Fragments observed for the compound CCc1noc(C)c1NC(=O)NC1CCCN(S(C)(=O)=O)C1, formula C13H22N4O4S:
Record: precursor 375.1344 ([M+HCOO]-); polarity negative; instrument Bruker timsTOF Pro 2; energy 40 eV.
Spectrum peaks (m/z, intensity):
30-100%: [203.0500 [C7H11N2O3S-] 196.1091 [C9H14N3O2-] 78.9850 [CH3O2S-]]
5-30%: [274.0851 [C10H16N3O4S-] 177.0703 [C6H13N2O2S-] 169.0979 125.0718 [C6H9N2O-] 93.9957 [CH4NO2S-] 76.9694 [CHO2S-] 70.0292 [C3H4NO-]]
0-5%: [314.1056 168.1139 [C8H14N3O-] 160.0419 63.9618 [O2S-]]
Ion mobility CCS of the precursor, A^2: 196.5
